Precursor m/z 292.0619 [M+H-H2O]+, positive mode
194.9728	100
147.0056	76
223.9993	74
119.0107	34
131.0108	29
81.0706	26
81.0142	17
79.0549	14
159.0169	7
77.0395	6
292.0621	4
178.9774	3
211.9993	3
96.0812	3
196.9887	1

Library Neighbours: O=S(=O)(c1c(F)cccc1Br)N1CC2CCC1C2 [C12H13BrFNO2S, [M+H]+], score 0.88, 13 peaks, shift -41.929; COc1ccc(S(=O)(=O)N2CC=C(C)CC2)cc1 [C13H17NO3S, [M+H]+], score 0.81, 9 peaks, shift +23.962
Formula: C12H14F3NO3S
Fragments: 223.9993 C7H5F3NO2S+; 194.9728 C6H2F3O2S+; 131.0108 C6H2F3+
Smiles: Fc1cc(F)c(S(=O)(=O)NCC2CCCC2O)c(F)c1
Name: 2,4,6-trifluoro-N-{[(1R,2S)-2-hydroxycyclopentyl]methyl}benzene-1-sulfonamide
Instrument: Bruker timsTOF Pro 2
Collision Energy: stepped 20/40/60 eV
Ccs: 159.3
